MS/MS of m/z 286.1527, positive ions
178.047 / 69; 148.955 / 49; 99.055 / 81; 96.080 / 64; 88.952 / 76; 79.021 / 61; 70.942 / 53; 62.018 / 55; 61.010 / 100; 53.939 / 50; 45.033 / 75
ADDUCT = [M+Na]+
NEUTRAL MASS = 263.1634
FORMULA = C14H21N3O2
FRAGMENTS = 96.080 C6H10N+
SMILES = O=C(Nc1nnc(CC2CCCC2)o1)C1CCCC1
INSTRUMENT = Orbitrap ID-X
COLLISION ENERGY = NCE 60%
